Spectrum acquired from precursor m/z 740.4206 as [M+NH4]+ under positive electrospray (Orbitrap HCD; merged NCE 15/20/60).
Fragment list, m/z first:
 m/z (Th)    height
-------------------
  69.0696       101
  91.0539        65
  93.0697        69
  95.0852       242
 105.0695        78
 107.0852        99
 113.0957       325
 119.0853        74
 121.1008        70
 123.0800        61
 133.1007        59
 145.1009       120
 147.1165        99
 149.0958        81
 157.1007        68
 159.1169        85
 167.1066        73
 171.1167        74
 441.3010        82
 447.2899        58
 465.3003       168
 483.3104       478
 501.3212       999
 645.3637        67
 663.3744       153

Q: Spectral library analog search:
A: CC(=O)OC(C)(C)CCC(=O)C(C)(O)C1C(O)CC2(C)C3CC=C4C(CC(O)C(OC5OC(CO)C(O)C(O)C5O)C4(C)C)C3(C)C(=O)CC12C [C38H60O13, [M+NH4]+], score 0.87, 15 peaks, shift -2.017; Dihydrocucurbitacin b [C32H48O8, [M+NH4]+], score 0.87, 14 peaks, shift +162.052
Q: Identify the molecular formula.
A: C38H58O13
Q: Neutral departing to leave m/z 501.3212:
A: C8H17NO7
Q: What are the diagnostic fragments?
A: 69.0696 = prenyl cation
Q: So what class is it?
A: Steroidal glycosides
Q: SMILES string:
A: CC(=O)OC(C)(C)CCC(=O)C(C)(O)C1C(O)CC2(C)C3CC=C4C(CC(OC5OC(CO)C(O)C(O)C5O)C(=O)C4(C)C)C3(C)C(=O)CC12C
Q: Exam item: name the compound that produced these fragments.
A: Arvenin II
Q: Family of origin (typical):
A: Cucurbitaceae
